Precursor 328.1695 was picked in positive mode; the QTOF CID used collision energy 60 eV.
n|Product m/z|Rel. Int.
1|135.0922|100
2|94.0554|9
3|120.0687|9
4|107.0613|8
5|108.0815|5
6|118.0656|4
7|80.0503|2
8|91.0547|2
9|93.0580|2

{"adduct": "[M+H]+", "formula": "C15H25N3O3S", "smiles": "C1COC(CCS(=O)(=O)N(C)Cc2cn3c(n2)CCCC3)C1", "name": "N-({5H,6H,7H,8H-imidazo[1,2-a]pyridin-2-yl}methyl)-N-methyl-2-(oxolan-2-yl)ethane-1-sulfonamide"}
